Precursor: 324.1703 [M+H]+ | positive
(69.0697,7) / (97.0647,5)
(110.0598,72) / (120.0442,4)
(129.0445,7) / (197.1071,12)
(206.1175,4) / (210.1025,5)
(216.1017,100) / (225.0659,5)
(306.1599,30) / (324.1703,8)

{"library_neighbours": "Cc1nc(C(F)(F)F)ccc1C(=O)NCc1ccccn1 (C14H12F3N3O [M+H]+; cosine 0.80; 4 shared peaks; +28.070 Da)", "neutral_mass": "323.1634", "formula": "C19H21N3O2", "groups": "amide, benzene ring, pyridine", "smiles": "Cc1ccnc(NC(=O)c2cccc(NC(=O)C3CCCC3)c2)c1", "instrument": "Orbitrap ID-X", "collision_energy": "45% (normalized)"}
